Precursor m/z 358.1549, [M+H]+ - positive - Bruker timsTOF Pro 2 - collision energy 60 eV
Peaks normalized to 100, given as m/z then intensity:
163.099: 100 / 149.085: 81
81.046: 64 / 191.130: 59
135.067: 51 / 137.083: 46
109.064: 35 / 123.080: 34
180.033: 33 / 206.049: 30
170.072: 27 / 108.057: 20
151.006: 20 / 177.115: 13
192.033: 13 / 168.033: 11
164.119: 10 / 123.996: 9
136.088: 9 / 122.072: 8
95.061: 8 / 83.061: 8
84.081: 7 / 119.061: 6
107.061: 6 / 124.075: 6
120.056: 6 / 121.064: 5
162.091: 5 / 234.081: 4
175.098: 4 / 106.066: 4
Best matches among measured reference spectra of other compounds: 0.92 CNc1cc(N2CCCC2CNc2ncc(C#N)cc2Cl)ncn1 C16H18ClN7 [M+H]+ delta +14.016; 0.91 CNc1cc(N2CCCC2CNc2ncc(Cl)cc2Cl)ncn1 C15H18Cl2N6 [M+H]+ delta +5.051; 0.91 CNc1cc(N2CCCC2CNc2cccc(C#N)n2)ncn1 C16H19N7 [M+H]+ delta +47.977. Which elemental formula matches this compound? C17H20ClN7. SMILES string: CNc1cc(N2CCCC2CNc2nc(C)c(C#N)cc2Cl)ncn1.
